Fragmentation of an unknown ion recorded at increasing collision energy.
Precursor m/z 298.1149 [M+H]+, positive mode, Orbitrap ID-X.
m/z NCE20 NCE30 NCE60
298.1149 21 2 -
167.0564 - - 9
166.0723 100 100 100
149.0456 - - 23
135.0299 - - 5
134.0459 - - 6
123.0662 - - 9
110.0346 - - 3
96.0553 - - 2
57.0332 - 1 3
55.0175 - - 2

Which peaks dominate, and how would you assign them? 166.0723 C6H8N5O+, 149.0456 C6H5N4O+
Elemental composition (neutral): C11H15N5O5
NP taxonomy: Carbohydrates > Nucleosides > Purine nucleos(t)ides
Assigned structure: O1C(CO)C(O)C(O)C1n1cnc2c(N)nc(OC)nc21
Identify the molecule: Spongosine
